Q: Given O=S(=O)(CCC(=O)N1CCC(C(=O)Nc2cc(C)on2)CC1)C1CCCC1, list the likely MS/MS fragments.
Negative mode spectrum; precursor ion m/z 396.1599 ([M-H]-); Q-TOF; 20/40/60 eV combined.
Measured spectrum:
96.0316 23
97.0403 188 C4H5N2O-
133.0331 999 C5H9O2S-
150.0675 27 C7H8N3O-
152.0836 26 C7H10N3O-
206.0947 85 C10H12N3O2-
262.1192 777 C13H16N3O3-
396.1596 199 C18H26N3O5S-
CCS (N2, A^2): 208.6
